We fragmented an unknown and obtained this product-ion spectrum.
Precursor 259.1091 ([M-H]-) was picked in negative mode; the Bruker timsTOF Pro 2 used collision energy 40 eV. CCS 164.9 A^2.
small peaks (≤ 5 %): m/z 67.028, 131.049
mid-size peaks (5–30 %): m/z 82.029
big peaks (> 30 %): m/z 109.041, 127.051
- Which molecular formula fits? C14H16N2O3
- Give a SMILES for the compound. O=C1CCC(NC(=O)CCc2ccccc2)C(=O)N1
